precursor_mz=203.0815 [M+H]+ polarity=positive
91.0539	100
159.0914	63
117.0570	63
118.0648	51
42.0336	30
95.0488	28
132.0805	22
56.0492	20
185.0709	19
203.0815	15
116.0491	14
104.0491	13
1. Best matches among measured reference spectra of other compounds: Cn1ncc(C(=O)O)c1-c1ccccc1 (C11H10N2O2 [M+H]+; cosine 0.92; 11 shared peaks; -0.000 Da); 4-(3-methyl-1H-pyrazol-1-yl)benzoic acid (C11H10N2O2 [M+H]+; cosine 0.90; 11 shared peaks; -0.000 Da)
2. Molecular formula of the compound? C11H10N2O2
3. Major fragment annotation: 185.0709 C11H9N2O+; 159.0914 C10H11N2+
4. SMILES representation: Cn1nc(-c2ccccc2)cc1C(=O)O
5. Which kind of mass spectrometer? Orbitrap ID-X
6. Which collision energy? NCE 45%
